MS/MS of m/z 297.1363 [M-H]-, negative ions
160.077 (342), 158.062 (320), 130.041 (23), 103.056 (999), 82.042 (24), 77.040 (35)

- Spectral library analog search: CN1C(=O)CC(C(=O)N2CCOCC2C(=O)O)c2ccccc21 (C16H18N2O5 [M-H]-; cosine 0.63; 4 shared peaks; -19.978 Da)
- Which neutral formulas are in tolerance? C16H18N4O2 (+2.0 ppm), C12H23FO7 (+2.7 ppm), C11H18F4N4O (+6.4 ppm); 28 CHNOPSFCl formulas within 10 ppm
- Identify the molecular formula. C16H18N4O2
- Major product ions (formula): 160.077 C10H10NO-; 158.062 C10H8NO-; 103.056 C8H7-; 77.040 C6H5-
- What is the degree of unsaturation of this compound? 10
- Which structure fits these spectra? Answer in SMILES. CCn1nccc1NC(=O)C1CN(C)C(=O)c2ccccc21
- MS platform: Bruker timsTOF Pro 2
- CE: 40 eV
- Collision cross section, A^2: 172.0
